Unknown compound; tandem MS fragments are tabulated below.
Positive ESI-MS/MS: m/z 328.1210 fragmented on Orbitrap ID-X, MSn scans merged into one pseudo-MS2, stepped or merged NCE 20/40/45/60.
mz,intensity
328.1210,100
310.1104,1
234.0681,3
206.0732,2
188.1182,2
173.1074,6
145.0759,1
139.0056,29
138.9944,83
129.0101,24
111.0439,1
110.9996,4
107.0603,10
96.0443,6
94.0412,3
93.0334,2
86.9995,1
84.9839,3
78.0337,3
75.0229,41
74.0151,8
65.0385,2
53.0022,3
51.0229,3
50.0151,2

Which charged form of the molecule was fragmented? [M+H]+. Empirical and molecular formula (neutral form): C18H18ClN3O. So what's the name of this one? 2-[1-(3-chlorobenzoyl)-octahydropyrrolo[3,4-b]pyrrol-5-yl]pyridine. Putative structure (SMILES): O=C(c1cccc(Cl)c1)N1CCC2CN(c3ccccn3)CC21.
